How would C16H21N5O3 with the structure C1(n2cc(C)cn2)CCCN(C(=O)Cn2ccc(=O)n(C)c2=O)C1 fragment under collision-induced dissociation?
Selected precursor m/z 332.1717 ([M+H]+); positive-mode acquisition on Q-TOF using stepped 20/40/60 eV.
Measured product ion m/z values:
82.029 100 C4H4NO+
84.081 45 C5H10N+
139.051 79 C6H7N2O2+
166.135 44 C9H16N3+
167.046 76 C7H7N2O3+
332.172 66 C16H22N5O3+
CCS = 173.1
